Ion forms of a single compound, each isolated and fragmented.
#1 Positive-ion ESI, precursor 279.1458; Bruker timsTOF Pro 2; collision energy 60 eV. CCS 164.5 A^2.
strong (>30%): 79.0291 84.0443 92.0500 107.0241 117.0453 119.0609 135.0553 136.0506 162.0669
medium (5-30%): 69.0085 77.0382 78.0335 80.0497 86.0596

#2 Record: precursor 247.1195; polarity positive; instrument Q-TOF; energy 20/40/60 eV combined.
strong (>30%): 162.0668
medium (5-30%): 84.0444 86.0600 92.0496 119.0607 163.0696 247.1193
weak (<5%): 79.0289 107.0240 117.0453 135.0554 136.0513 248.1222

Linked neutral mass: 278.1385 from 279.1458 as [M+H]+; 278.1384 from 247.1195 as [M+H-CH3OH]+
- Give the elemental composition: C13H18N4O3
- Main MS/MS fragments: from the [M+H]+ precursor, 162.0669 C8H8N3O+; 119.0609 C7H7N2+; 107.0241 C5H3N2O+; 84.0443 C4H6NO+; 79.0291 C4H3N2+
- Name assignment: N-(6-cyclopropylpyridazin-3-yl)-2-methoxymorpholine-4-carboxamide
- Give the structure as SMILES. COC1CN(C(=O)Nc2ccc(C3CC3)nn2)CCO1
